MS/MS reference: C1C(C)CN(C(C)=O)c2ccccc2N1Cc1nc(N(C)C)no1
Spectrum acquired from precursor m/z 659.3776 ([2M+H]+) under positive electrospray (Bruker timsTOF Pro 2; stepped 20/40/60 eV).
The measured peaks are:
330.193 (I=999) [C17H24N5O2+], 217.135 (I=897) [C13H17N2O+], 175.124 (I=619) [C11H15N2+], 174.116 (I=53) [C11H14N2+], 173.108 (I=32) [C11H13N2+], 133.077 (I=22) [C8H9N2+]
CCS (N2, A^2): 253.7
